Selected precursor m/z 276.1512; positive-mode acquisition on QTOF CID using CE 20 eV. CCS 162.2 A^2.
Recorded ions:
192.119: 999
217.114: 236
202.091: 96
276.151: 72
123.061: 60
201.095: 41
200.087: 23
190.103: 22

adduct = [M+H]+
formula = C15H18FN3O
precursor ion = C15H19FN3O+
fragments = 192.119 C12H15FN+; 123.061 C8H8F+
rdbe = 8
smiles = n1nc(CN(CCc2cccc(F)c2)C2CC2)oc1C
